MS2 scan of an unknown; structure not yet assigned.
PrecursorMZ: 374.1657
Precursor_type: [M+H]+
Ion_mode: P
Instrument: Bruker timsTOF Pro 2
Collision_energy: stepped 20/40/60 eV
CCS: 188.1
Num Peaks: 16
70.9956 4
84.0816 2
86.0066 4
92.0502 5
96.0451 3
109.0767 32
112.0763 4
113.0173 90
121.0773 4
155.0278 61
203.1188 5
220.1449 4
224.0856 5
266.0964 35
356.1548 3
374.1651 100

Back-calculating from [M+H]+, 374.1657 - 1.0073 yields a neutral mass of 373.1584 Da.
75 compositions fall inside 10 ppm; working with C18H23N5O2S (+3.2 ppm; RDBE 10).
Assign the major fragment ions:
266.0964 C12H16N3O2S+, loss of C6H8N2
155.0278 C6H7N2OS+, loss of C12H17N3O
113.0173 C4H5N2S+, loss of C14H19N3O2
109.0767 C6H9N2+, loss of C12H15N3O2S
92.0502 C6H6N+, loss of C12H18N4O2S
Bond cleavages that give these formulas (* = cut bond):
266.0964 *C(=O)C1CCCN(Cc2csc(NC(C)=O)n2)C1
155.0278 *Cc1csc(NC(C)=O)n1
113.0173 *Cc1csc(N*)n1
109.0767 *Nc1cccc(C)n1
Record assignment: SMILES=CC(=O)Nc1nc(CN2CCCC(C(=O)Nc3cccc(C)n3)C2)cs1; formula=C18H23N5O2S
Similar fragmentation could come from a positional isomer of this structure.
